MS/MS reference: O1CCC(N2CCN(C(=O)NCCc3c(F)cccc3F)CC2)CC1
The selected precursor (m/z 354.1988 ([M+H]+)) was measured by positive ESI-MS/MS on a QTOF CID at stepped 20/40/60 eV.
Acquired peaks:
major [30-100%]:
171.150
moderate [5-30%]:
87.092, 99.092
Collision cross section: 179.0
